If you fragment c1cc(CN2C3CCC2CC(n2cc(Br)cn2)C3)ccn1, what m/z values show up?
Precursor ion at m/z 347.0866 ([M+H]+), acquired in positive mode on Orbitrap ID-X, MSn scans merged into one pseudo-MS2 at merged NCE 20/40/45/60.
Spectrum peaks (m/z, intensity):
{65.038, 178} [C5H5+];
{67.054, 255} [C5H7+];
{80.049, 43} [C5H6N+];
{92.049, 245} [C6H6N+];
{93.070, 41} [C7H9+];
{95.085, 55} [C7H11+];
{201.139, 1000} [C13H17N2+];
{347.086, 746} [C16H20BrN4+]
